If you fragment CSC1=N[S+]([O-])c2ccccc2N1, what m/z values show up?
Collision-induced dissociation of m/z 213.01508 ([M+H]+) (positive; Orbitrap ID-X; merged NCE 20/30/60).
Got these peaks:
Large (>30%): 74.00569 / 134.04744 / 140.01648 / 165.01181 | Medium (5-30%): 79.04147 / 85.01045 / 91.04149 / 92.04933 / 96.04428 / 97.05209 / 110.00583 / 213.01528
